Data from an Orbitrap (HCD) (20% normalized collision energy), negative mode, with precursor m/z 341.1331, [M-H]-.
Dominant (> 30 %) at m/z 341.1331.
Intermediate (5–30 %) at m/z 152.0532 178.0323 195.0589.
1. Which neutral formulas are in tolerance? C19H22N2O2S (+0.5 ppm), C14H25F2O5P (-1.1 ppm), C14H23ClN6S (+3.0 ppm), C16H20F2N2O4 (+3.7 ppm); 32 CHNOPSFCl formulas within 5 ppm
2. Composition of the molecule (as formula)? C19H22N2O2S
3. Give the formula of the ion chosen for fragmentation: C19H21N2O2S-
4. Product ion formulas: 195.0589 C9H11N2OS-; 178.0323 C9H8NOS-; 152.0532 C8H10NS-
5. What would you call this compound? 2-[(2-phenylbutanoyl)amino]-4,5,6,7-tetrahydro-1-benzothiophene-3-carboxamide
6. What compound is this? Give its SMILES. CCC(C(=O)Nc1sc2c(c1C(N)=O)CCCC2)c1ccccc1
